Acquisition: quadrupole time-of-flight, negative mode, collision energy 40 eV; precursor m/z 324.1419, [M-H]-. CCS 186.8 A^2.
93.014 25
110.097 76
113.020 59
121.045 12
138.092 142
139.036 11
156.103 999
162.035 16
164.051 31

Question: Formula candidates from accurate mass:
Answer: C12H27N3O3S2 (-0.6 ppm), C17H21F2NO3 (+0.7 ppm), C13H17F2N7O (+9.0 ppm), C15H23N3O3S (+9.7 ppm); 32 CHNOPSFCl formulas within 10 ppm
Question: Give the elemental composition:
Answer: C17H21F2NO3
Question: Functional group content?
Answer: carboxylic acid, amide, benzene ring, piperidine, aryl fluoride
Question: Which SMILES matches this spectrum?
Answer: O=C(O)CCC1CCCCN1C(=O)CCc1cc(F)ccc1F
